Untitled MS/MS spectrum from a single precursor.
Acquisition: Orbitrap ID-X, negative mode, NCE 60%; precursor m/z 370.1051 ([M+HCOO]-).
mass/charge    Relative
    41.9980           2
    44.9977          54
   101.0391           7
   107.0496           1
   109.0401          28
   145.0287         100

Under [M+HCOO]-, neutral M equals 370.1051 - 44.9982 = 325.1069 Da.
Accurate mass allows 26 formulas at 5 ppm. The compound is C17H15N3O4 (+2.0 ppm, 12 rings plus double bonds).
Going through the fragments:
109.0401 C5H5N2O-, loss of C13H11NO5
101.0391 C8H5-, loss of C10H11N3O6
Product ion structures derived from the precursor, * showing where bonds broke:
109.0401 *n1nc(C)ccc1=O
These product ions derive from Cc1ccc(=O)n(CCNC(=O)c2cc(=O)c3ccccc3o2)n1, molecular formula C17H15N3O4.
